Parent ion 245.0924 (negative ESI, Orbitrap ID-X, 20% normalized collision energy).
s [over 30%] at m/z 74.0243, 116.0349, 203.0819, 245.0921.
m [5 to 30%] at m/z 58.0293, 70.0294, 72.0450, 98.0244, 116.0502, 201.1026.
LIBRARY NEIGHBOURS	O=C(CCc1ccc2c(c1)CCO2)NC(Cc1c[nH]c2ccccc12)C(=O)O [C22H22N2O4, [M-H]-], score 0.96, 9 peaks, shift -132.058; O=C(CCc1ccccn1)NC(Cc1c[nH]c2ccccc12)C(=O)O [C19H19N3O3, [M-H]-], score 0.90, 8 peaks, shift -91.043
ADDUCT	[M-H]-
NEUTRAL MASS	246.1004
FORMULA	C13H14N2O3
FRAGMENTS	203.0819 C11H11N2O2-; 201.1026 C12H13N2O-; 116.0502 C8H6N-; 116.0349 C4H6NO3-; 74.0243 C2H4NO2-; 72.0450 C3H6NO-; 70.0294 C3H4NO-; 58.0293 C2H4NO-
DIAGNOSTIC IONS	74.0243 = glycinate
CLASS	Carboxylic acids and derivatives / Amino acids, peptides, and analogues
SMILES	CC(=O)NC(Cc1c[nH]c2ccccc12)C(=O)O
NAME	N-Acetyl-L-tryptophan
